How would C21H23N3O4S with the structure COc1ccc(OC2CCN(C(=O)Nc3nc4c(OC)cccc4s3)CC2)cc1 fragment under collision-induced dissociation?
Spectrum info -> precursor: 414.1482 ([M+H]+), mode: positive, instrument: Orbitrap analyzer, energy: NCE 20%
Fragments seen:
414.1483 74
234.1127 78
208.1334 999
207.0225 803
84.0807 82
